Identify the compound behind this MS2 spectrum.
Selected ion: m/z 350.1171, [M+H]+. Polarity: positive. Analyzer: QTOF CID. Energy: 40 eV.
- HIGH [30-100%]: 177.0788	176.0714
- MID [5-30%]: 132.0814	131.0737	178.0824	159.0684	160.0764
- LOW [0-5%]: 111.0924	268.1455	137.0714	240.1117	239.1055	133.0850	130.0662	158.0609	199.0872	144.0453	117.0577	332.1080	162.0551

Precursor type [M+H]+; M(neutral) = 350.1171 - 1.0073 = 349.1098 Da.
Mass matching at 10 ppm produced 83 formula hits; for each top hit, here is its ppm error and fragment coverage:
C14H13F2N7O2 -0.2 ppm, 99%
C16H19N3O4S +0.6 ppm, 100%
C13H20FN3O5S -2.7 ppm, 100%
C10H20N7O3PS +3.5 ppm, 100%
Equal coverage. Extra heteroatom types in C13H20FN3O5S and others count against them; C16H19N3O4S stands (+0.6 ppm, RDBE 9).
With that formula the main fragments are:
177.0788 C10H11NO2+, loss of C6H9N2O2S
176.0714 C10H10NO2+, loss of C6H10N2O2S
160.0764 C10H10NO+, loss of C6H10N2O3S
159.0684 C10H9NO+, loss of C6H11N2O3S
132.0814 C9H10N+, loss of C7H10N2O4S
131.0737 C9H9N+, loss of C7H11N2O4S
111.0924 C6H11N2+, loss of C10H9NO4S
Structural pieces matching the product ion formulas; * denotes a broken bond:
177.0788 *N1CCCc2c(C(=O)O)cccc21
176.0714 *N1CCCc2c(C(=O)O)cccc21
160.0764 *C(=O)c1cccc2c1CCCN2*
159.0684 *C(=O)c1cccc2c1CCCN2*
The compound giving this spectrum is 1-[(1-ethyl-2-methyl-1H-imidazol-4-yl)sulfonyl]-1,2,3,4-tetrahydroquinoline-5-carboxylic acid, C16H19N3O4S, SMILES CCn1cc(S(=O)(=O)N2CCCc3c(C(=O)O)cccc32)nc1C.
